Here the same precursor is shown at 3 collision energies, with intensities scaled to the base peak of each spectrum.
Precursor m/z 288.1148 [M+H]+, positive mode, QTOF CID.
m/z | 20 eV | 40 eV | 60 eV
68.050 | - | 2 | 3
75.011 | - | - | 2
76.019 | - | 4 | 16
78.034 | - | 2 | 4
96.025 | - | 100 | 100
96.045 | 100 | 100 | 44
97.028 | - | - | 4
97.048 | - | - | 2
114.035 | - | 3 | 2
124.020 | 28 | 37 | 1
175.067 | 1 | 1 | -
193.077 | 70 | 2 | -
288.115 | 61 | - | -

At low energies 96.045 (C5H6NO+) dominates the spectrum; 96.025 (C5H3FN+) does so at high energies.
1. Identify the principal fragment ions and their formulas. 193.077 C10H10FN2O+, 124.020 C6H3FNO+, 96.045 C5H6NO+, 96.025 C5H3FN+
2. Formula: C15H14FN3O2
3. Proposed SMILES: O=C(c1ccc(F)cn1)N1CCC(Oc2cccnc2)C1
